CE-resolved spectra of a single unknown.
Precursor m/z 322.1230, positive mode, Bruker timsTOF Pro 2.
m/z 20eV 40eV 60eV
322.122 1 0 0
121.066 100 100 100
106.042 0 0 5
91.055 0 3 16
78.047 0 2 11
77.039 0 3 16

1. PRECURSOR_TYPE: [M+H]+
2. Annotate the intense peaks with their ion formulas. 121.066 C8H9O+, 91.055 C7H7+, 78.047 C6H6+, 77.039 C6H5+
3. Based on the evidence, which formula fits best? C15H19N3O3S
4. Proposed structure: c12nc(S(=O)(=O)NCc3ccc(OC)cc3)cn1CCCC2
